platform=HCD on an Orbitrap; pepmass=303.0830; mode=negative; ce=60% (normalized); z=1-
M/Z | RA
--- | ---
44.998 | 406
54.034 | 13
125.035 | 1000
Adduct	[M+HCOO]-
Candidate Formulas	C10H14N2O6 (-1.5 ppm), C11H12F6 (+1.8 ppm), C9H20FO3PS (-2.6 ppm), C11H18N2OS2 (-4.9 ppm); 14 CHNOPSFCl formulas within 5 ppm
Formula	C10H14N2O6
Fragments	125.035 C5H5N2O2-
Rdbe	5
Smiles	c1cc(=O)n(C)c(=O)n1C1OC(CO)C(O)C1O
Name	3-Methyluridine
